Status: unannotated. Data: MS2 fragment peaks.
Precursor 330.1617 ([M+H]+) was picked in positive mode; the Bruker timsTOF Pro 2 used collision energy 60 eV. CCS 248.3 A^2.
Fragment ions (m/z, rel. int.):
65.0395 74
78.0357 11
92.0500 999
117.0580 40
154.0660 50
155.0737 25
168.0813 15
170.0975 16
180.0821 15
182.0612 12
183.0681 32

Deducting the [M+H]+ adduct from the precursor gives 330.1617 - 1.0073 = 329.1544 Da.
Of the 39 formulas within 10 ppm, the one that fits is C18H20FN3O2 (+1.4 ppm, RDBE 10).
With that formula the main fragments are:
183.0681 C12H9NO+, loss of C6H12FN2O
117.0580 C5H8FNO+, loss of C13H13N2O
Interpreted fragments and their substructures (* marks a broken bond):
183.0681 *c1ccc(OCc2ccccn2)cc1
117.0580 *CC(F)CC(*)C(N)=O
Identification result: (2S,4R)-4-fluoro-1-({4-[(pyridin-2-yl)methoxy]phenyl}methyl)pyrrolidine-2-carboxamide (C18H20FN3O2) with SMILES NC(=O)C1CC(F)CN1Cc1ccc(OCc2ccccn2)cc1.
